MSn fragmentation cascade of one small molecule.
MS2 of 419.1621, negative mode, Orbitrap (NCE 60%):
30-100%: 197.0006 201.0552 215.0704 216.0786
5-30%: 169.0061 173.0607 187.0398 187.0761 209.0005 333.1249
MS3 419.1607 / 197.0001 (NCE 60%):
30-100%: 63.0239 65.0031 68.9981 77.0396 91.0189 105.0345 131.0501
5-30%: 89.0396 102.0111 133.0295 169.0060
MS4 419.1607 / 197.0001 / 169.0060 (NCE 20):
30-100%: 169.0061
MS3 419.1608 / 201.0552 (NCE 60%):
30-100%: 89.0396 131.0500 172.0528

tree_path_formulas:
C23H28ClO5-, minus C14H22O2 gives C9H6ClO3-, minus CO gives C8H6ClO2-
C23H28ClO5-, minus C11H19ClO2 gives C12H9O3-
Precursor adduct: [M-H]-. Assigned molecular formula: C23H29ClO5. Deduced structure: c1(C)c(Cl)c(O)c(CC=C(C)CCC=C(C)C2CC(=O)C(C)(C)O2)c(O)c1C=O. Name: Ascofuranone. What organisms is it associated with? Septoria viciae, Ascochyta viciae, Acremonium egyptiacum.
